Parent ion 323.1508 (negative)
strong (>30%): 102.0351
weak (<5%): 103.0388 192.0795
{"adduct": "[M-H]-", "formula": "C18H20N4O2", "fragments": "102.0351 C7H4N-", "smiles": "CCn1cc(C2OCCCC2NC(=O)c2cccc(C#N)c2)cn1", "instrument": "Bruker timsTOF Pro 2", "collision_energy": "40 eV", "ccs": "182.3"}
